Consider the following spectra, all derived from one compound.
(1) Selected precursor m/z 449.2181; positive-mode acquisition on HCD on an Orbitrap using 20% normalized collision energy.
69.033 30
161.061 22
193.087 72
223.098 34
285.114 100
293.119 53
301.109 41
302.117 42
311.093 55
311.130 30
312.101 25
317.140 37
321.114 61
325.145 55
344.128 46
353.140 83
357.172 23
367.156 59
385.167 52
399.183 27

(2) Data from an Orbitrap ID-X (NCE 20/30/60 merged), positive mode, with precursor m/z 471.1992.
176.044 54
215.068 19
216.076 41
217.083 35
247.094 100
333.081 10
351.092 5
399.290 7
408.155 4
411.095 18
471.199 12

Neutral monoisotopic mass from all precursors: 448.2108 from 449.2181 as [M+H]+; 448.2100 from 471.1992 as [M+Na]+.
Which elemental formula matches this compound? C24H32O8
Give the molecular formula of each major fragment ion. from the [M+H]+ precursor, 367.156 C22H23O5+, 353.140 C21H21O5+, 321.114 C20H17O4+, 285.114 C17H17O4+, 193.087 C11H13O3+
Identify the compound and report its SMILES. O=C1C(OC)(OC)C2C(CC=C)=CC1(OC)C1(CC=C)C=C(OC)C(=O)C(OC)(OC)C21
Record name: Asatone
Genus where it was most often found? Asarum
